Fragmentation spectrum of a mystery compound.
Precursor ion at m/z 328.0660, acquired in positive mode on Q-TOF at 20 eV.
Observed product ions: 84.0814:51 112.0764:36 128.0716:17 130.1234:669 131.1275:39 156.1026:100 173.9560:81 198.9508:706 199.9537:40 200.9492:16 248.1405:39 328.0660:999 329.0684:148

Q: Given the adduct [M+H]+, what is the neutral mass? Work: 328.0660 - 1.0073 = 327.0587 Da.
Elemental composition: C13H18BrN3O2, +1.5 ppm, RDBE 6.
Main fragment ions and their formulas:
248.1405 C13H18N3O2+, loss of hydrogen bromide (BrH)
198.9508 C6H4BrN2O+, loss of C7H15NO
156.1026 C8H14NO2+, loss of C5H5BrN2
130.1234 C7H16NO+, loss of C6H3BrN2O
112.0764 C6H10NO+, loss of C7H9BrN2O
84.0814 C5H10N+, loss of C8H9BrN2O2
Cleaved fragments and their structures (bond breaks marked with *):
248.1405 *c1cnccc1NC(=O)N1CCC(COCC)C1
198.9508 *C(=O)Nc1ccncc1Br
156.1026 *C(=O)N1CCC(COCC)C1
130.1234 *N1CCC(COCC)C1
Hit: N-(3-bromopyridin-4-yl)-3-(ethoxymethyl)pyrrolidine-1-carboxamide, C13H18BrN3O2, CCOCC1CCN(C(=O)Nc2ccncc2Br)C1
